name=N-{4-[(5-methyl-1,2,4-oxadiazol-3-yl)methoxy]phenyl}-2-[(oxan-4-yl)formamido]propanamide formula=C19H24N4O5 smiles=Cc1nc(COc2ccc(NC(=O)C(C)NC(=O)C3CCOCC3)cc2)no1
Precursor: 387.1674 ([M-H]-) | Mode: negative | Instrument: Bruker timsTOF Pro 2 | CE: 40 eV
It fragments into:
above 30% of base peak: 107.0383 / 134.0249 [C7H4NO2-]
5-30%: 131.0493 [C9H7O-] / 158.0365 [C8H4N3O-] / 174.0672 [C9H8N3O-]
below 5%: 106.0301 [C6H4NO-] / 182.0831 [C9H12NO3-] / 245.1054 [C12H13N4O2-] / 290.1266
Ion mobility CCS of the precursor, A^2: 209.1
